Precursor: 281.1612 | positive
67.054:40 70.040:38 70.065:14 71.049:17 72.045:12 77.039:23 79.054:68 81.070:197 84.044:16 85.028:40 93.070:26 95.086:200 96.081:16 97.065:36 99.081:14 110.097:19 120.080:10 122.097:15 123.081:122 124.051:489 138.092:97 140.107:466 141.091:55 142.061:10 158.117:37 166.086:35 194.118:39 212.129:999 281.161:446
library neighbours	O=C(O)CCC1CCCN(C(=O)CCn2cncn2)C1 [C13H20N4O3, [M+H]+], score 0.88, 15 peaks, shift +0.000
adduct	[M+H]+
neutral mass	280.1535
formula	C13H20N4O3
smiles	O=C(O)CCC1CCCCN1C(=O)CCn1cncn1
instrument	Bruker timsTOF Pro 2
collision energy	stepped 20/40/60 eV
ccs	159.5
